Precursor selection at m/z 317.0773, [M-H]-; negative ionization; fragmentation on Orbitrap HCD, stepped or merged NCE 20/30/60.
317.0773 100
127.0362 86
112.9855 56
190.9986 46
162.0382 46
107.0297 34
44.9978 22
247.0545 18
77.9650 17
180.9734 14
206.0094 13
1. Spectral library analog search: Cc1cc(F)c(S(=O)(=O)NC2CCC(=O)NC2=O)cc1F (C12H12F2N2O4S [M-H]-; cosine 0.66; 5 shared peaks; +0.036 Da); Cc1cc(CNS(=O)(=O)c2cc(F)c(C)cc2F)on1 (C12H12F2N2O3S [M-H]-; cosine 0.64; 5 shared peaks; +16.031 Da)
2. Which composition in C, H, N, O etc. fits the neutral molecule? C13H16F2N2O3S
3. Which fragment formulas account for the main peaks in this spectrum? 206.0094 C7H6F2NO2S-; 190.9986 C7H5F2O2S-; 127.0362 C7H5F2-; 107.0297 C7H4F-; 77.9650 NO2S-
4. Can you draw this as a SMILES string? Cc1cc(F)c(S(=O)(=O)NC2CCCCNC2=O)cc1F
5. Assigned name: 2,5-difluoro-4-methyl-N-(2-oxoazepan-3-yl)benzene-1-sulfonamide
